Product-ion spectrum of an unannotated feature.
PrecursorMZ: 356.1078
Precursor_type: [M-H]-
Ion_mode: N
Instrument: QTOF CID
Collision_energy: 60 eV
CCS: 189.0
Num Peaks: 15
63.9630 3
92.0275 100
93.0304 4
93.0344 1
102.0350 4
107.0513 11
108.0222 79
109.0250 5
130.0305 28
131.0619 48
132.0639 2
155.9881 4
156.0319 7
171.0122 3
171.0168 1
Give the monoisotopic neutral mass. 357.1147. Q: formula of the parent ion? C18H18N3O3S-. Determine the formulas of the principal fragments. 171.0122 C7H7O3S-; 155.9881 C4H2N3O2S-; 107.0513 C7H7O-. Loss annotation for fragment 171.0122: C11H11N3. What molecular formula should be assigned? C18H19N3O3S. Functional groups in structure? methoxy; aniline nitrogen; sulfonamide; benzene ring; pyrazole. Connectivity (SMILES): COc1ccc(S(=O)(=O)Nc2cc(C)nn2-c2ccc(C)cc2)cc1. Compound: 4-methoxy-N-[3-methyl-1-(4-methylphenyl)-1H-pyrazol-5-yl]benzene-1-sulfonamide.
